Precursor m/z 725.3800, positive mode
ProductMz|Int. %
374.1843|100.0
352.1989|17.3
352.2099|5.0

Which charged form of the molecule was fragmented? [2M+Na]+. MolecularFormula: C21H25N3O2. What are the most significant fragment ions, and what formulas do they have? 374.1843 C21H25N3NaO2+. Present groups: amide; lactam; tertiary amine; benzene ring. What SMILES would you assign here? CN(CCC(=O)Nc1ccc(N2CCCC2=O)cc1)Cc1ccccc1. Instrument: Bruker timsTOF Pro 2. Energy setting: stepped 20/40/60 eV. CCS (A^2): 265.5.
